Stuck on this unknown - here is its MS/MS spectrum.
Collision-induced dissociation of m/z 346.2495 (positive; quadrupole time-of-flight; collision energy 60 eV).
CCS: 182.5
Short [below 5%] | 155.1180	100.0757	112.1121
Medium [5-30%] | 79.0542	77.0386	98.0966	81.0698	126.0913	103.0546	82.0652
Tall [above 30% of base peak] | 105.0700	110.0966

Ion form [M+H]+; neutral M computed as 346.2495 - 1.0073 = 345.2422.
Entry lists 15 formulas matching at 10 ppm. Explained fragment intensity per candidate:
C13H31N9S -0.3 ppm, 87%
C20H31N3O2 +1.7 ppm, 100%
C13H28FN9O +6.2 ppm, 96%
C16H27N9 +9.5 ppm, 92%
C25H31N -9.9 ppm, 92%
The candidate C20H31N3O2 wins on explained fragment intensity; error +1.7 ppm, RDBE 7.
Reading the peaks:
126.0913 C7H12NO+, loss of C13H20N2O
110.0966 C7H12N+, loss of C13H20N2O2
105.0700 C8H9+, loss of C12H23N3O2
103.0546 C8H7+, loss of C12H25N3O2
98.0966 C6H12N+, loss of C14H20N2O2
82.0652 C5H8N+, loss of C15H24N2O2
81.0698 C6H9+, loss of C14H23N3O2
79.0542 C6H7+, loss of C14H25N3O2
77.0386 C6H5+, loss of C14H27N3O2; phenyl
The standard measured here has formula C20H31N3O2 and structure N(C(=O)CN1CCCCC1CN1CCOCC1)C(C)c1ccccc1.
